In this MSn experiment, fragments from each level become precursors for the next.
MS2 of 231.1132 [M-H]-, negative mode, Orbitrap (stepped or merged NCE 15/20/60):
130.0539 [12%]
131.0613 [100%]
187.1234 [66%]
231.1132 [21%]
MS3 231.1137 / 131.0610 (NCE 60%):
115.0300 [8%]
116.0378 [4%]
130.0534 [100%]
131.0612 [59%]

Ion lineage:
C13H15N2O2-, minus C5H8O2 gives C8H7N2-
Provide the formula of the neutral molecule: C13H16N2O2. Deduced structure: Cc1nc2ccccc2n1C(C(=O)O)C(C)C.
